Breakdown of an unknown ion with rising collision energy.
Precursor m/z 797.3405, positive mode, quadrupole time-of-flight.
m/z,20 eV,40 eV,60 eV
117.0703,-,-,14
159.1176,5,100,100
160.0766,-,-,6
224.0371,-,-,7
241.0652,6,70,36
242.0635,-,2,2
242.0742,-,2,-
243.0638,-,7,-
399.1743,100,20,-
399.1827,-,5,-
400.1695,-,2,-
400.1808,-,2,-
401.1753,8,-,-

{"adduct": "[2M+H]+", "fragments": "159.1176 C12H15+, 117.0703 C9H9+", "formula": "C22H26N2O3S", "smiles": "CC(C)c1ccc2c(c1)C(NC(=O)c1cc3c(c(S(N)(=O)=O)c1)CCC3)CC2"}
